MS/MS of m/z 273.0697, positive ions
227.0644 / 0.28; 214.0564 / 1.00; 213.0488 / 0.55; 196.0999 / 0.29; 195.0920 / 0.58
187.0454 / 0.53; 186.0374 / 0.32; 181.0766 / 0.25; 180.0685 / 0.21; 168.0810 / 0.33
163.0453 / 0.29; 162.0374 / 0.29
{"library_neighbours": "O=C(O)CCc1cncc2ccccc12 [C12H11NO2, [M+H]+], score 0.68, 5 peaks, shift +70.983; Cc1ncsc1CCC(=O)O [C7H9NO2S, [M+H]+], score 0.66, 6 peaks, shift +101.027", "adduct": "[M+H]+", "neutral_mass": "272.0619", "formula": "C14H12N2O2S", "fragments": "227.0644 C13H11N2S+, 214.0564 C12H10N2S+, 213.0488 C12H9N2S+, 163.0453 C9H9NS+, 162.0374 C9H8NS+", "groups": "carboxylic acid, pyridine, thiophene", "smiles": "Cc1cc(C)c2c(-n3cccc3)c(C(=O)O)sc2n1", "instrument": "Orbitrap ID-X", "collision_energy": "60% (normalized)"}
